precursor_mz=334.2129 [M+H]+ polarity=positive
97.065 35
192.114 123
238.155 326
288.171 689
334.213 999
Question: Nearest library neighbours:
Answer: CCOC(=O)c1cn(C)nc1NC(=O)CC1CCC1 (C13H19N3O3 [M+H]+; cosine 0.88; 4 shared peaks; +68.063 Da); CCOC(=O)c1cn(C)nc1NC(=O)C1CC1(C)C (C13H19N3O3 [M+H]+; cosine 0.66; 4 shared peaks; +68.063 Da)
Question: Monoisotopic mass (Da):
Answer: 333.2052
Question: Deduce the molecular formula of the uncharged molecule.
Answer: C18H27N3O3
Question: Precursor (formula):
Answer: C18H28N3O3+
Question: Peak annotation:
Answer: 288.171 C16H22N3O2+; 238.155 C12H20N3O2+; 192.114 C10H14N3O+; 97.065 C6H9O+
Question: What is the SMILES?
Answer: CCOC(=O)c1[nH]c(C2CCN(C(=O)C3CC3(C)C)CC2)nc1C
Question: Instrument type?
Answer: Bruker timsTOF Pro 2
Question: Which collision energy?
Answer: 20 eV
Question: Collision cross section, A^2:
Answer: 182.1
